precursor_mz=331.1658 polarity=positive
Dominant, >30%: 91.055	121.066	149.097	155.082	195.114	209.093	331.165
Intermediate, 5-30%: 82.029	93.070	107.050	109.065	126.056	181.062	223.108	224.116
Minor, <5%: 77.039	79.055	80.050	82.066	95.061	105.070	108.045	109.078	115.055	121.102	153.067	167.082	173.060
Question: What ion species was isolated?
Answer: [M+H]+
Question: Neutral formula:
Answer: C18H22N2O4
Question: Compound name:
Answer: 1-{3-[5-(hydroxymethyl)-1,2-oxazol-3-yl]azetidin-1-yl}-2-(3-methylphenoxy)butan-1-one
Question: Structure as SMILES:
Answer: c1c(C2CN(C(=O)C(CC)Oc3cccc(C)c3)C2)noc1CO
Question: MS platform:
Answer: Bruker timsTOF Pro 2
Question: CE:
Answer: 20/40/60 eV combined
Question: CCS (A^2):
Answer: 268.7
